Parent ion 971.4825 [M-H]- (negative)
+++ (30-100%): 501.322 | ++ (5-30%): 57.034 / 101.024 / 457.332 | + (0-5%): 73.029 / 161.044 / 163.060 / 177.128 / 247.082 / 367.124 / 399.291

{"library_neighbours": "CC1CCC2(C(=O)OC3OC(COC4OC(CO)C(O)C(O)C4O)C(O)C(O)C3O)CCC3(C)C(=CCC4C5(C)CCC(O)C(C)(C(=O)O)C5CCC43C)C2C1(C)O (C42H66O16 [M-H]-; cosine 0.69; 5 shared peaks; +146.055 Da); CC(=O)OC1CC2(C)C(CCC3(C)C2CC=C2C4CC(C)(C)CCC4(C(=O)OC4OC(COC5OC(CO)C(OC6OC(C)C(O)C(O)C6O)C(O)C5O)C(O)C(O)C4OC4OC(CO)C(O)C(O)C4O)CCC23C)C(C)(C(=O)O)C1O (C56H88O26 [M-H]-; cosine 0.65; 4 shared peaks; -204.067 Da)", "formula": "C48H76O20", "fragments": "501.322 C30H45O6-; 457.332 C29H45O4-; 161.044 C6H9O5-; 101.024 C4H5O3-; 57.034 C3H5O-", "np_class": "Terpenoids > Triterpenoids > Lupane triterpenoids", "name": "Isochiisanoside", "smiles": "C=C(C)C1CCC2(C(=O)OC3OC(COC4OC(CO)C(OC5OC(C)C(O)C(O)C5O)C(O)C4O)C(O)C(O)C3O)CCC3(C)C(CC(O)C4C5(C)C(CC(=O)O)OC(C)(C)C5CCC43C)C12", "main_genus": "Eleutherococcus", "instrument": "Orbitrap ID-X", "collision_energy": "stepped or merged NCE 20/30/60"}
